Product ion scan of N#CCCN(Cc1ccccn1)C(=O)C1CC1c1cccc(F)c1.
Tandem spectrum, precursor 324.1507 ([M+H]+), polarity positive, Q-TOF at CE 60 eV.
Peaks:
173.0518,7 | 163.0556,3 | 162.0483,5 | 145.0454,100
135.0611,29 | 133.0454,43 | 125.0393,35 | 121.0766,10
115.0548,80 | 109.0454,54 | 99.0237,5 | 92.0503,20
83.0300,4
